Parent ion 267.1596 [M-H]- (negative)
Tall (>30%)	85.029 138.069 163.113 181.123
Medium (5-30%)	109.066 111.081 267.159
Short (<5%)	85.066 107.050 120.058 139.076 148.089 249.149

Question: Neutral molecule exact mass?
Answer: 268.1675
Question: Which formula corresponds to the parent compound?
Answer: C15H24O4
Question: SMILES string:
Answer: CC(C)C(=O)C1(C(C)CC(=O)O)CCC(C)C(=O)C1
Question: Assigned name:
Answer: Acoric acid
Question: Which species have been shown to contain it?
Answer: Solanum lycopersicum
Question: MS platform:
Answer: Orbitrap ID-X, MSn scans merged into one pseudo-MS2
Question: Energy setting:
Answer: stepped or merged NCE 20/30/40/60
